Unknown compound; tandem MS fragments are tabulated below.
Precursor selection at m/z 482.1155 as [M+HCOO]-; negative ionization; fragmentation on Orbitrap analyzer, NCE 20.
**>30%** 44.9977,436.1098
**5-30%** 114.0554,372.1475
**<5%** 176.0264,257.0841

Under [M+HCOO]-, neutral M equals 482.1155 - 44.9982 = 437.1173 Da.
Mass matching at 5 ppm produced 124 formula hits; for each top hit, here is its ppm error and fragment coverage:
C19H26Cl2FNO5 +0.2 ppm, 100%
C23H21Cl2N5 -0.2 ppm, 100%
C19H24N3O5PS -0.3 ppm, 100%
C20H24ClN3O4S -0.7 ppm, 100%
Tied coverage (C20H24ClN3O4S / C23H21Cl2N5). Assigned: C20H24ClN3O4S | -0.7 ppm | RDBE 10
Fragment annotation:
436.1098 C20H23ClN3O4S-, loss of formic acid from the adduct (CH2O2)
372.1475 C20H23ClN3O2-, loss of CH2O4S
257.0841 C15H14ClN2-, loss of C6H11NO6S
114.0554 C5H8NO2-, loss of C16H17ClN2O4S
The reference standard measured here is N-{1-[5-(3-CHLOROPHENYL)-4-METHYL-1,1-DIOXIDO-3-ISOTHIAZOLYL]-4-PIPERIDINYL}TETRAHYDRO-2-FURANCARBOXAMIDE, C20H24ClN3O4S, CC1=C(c2cccc(Cl)c2)S(=O)(=O)N=C1N1CCC(NC(=O)C2CCCO2)CC1.
